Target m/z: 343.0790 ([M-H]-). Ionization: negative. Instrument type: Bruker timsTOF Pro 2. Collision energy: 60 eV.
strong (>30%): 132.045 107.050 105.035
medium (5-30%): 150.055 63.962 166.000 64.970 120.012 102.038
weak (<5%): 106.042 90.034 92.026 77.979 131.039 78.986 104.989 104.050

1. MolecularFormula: C14H20N2O4S2
2. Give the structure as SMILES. C1CSCCN1S(=O)(=O)CCNC(=O)c1ccc(C)cc1O
